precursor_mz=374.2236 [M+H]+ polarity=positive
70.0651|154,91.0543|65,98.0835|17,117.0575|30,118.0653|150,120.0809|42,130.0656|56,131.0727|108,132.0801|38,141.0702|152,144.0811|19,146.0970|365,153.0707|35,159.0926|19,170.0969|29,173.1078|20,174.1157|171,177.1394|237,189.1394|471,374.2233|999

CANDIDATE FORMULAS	C24H27N3O (+2.4 ppm), C12H31N5O8 (-2.5 ppm), C17H34ClF2NO3 (-8.6 ppm); 40 CHNOPSFCl formulas within 10 ppm
FORMULA	C24H27N3O
PRECURSOR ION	C24H28N3O+
FRAGMENTS	189.1394 C12H17N2+; 177.1394 C11H17N2+; 146.0970 C10H12N+
SMILES	CN1CCN(c2ccccc2CNC(=O)Cc2cccc3ccccc23)CC1
INSTRUMENT	Bruker timsTOF Pro 2
COLLISION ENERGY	20/40/60 eV combined
CCS	182.2
